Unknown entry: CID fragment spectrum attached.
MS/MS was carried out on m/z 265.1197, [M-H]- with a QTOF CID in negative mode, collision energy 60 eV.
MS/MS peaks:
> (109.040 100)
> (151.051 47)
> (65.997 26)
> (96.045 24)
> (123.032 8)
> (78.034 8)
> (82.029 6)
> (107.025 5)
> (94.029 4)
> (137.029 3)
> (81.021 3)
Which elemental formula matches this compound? C13H18N2O4
Putative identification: rac-(3R,4R)-1-(3,5-dimethyl-1,2-oxazole-4-carbonyl)-3,4-dimethylpyrrolidine-3-carboxylic acid
Which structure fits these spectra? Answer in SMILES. Cc1noc(C)c1C(=O)N1CC(C)C(C)(C(=O)O)C1
